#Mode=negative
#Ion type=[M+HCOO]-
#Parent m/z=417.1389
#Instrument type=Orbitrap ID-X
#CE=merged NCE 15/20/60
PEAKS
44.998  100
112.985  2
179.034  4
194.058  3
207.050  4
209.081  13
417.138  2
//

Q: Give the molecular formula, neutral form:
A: C17H24O9
Q: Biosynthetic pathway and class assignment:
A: Terpenoids; Monoterpenoids
Q: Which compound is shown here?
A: Syringin
Q: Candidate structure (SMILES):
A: COc1cc(C=CCO)cc(OC)c1OC1OC(CO)C(O)C(O)C1O
Q: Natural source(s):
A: Eleutherococcus senticosus, Viscum album, among others
